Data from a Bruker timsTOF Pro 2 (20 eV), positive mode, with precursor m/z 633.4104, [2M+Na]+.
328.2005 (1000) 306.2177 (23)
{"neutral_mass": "305.2103", "formula": "C17H27N3O2", "fragments": "328.2005 C17H27N3NaO2+", "rdbe": "6"}
